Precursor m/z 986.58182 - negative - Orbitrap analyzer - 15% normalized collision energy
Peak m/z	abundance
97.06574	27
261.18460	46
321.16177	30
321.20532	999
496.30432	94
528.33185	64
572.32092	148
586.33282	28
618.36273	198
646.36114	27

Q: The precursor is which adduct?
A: [M+HCOO]-
Q: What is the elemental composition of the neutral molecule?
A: C53H83NO13
Q: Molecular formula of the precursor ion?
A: C54H84NO15-
Q: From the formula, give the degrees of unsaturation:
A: 13
Q: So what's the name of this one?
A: Seco Rapamycin ethyl ester
Q: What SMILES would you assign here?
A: CCOC(=O)C1CCCCN1C(=O)C(=O)C1(O)OC(CC(OC)C(C)=CC=CC=CC(C)CC(C)C(=O)C(OC)C(O)C(C)=CC(C)C(=O)C=CC(C)CC2CCC(O)C(OC)C2)CCC1C
